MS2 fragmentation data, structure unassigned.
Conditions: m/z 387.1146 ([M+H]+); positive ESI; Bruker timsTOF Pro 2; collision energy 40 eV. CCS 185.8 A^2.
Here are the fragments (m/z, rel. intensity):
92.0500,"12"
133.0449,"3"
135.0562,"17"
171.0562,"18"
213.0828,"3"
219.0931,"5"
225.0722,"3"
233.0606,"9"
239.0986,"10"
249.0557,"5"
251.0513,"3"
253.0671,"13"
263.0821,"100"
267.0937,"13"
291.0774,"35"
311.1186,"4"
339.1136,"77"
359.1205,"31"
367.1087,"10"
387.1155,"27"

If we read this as [M+H]+, the neutral should be 387.1146 - 1.0073 = 386.1073 Da.
The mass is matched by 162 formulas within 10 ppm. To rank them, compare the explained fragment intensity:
C16H15FN8OS -0.1 ppm, 100%
C20H16F2N2O4 -1.3 ppm, 100%
C14H17F2N6O3P +1.4 ppm, 100%
C23H15FN2O3 +1.7 ppm, 100%
Candidates C23H15FN2O3 and C20H16F2N2O4 explain the spectrum equally; C23H15FN2O3 is correct (+1.7 ppm, RDBE 17).
Fragment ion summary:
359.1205 C22H16FN2O2+, loss of carbon monoxide (CO)
291.0774 C17H11N2O3+, loss of C6H5F
263.0821 C16H11N2O2+, loss of C7H5FO
253.0671 C16H10FO2+, loss of C7H6N2O
92.0500 C6H6N+, loss of C17H10FNO3
The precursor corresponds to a C23H15FN2O3 species with structure Cc1ccnc(N2C(=O)c3oc4ccccc4c(=O)c3C2c2ccccc2F)c1.
